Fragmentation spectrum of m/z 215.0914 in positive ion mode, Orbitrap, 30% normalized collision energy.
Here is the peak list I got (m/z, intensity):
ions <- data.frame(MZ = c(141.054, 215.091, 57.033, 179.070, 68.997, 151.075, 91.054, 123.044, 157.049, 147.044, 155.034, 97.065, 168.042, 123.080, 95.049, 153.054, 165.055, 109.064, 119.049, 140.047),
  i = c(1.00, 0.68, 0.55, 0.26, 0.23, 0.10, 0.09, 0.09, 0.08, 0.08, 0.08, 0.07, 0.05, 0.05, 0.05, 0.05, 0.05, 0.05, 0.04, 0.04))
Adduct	[M+H]+
Neutral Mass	214.0841
Formula	C10H14O5
Np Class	Polyketides > Cyclic polyketides
Groups	alcohol; methoxy
Smiles	CCC(O)c1oc(=O)cc(OC)c1CO
Name	(-)-annularin C
Reported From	Annulusmagnus triseptatus
